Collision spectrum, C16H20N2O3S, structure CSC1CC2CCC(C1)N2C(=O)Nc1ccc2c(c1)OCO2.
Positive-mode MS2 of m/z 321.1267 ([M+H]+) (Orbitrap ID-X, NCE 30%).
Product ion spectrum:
high, above 30% of base peak | 184.0790 [C9H14NOS+], 93.0695 [C7H9+], 110.0961 [C7H12N+]
mid, 5-30% | 158.0997 [C8H16NS+], 141.0730 [C8H13S+], 136.0755 [C8H10NO+], 156.0839 [C8H14NS+]
low, below 5% | 110.0597 [C6H8NO+]
